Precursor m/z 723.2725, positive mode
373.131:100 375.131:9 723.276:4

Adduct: [2M+Na]+
Neutral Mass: 350.1413
Formula: C16H22N4O3S
Instrument: Bruker timsTOF Pro 2
Collision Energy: 20 eV
Ccs: 273.2
